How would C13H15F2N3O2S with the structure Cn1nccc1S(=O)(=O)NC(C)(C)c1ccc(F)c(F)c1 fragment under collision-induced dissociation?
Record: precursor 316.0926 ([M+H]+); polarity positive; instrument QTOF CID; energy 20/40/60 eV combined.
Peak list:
79.9809 3 H2NO2S+
83.0614 22 C4H7N2+
127.0366 2
145.0070 2 C4H5N2O2S+
162.0340 100
Ion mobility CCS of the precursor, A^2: 162.1
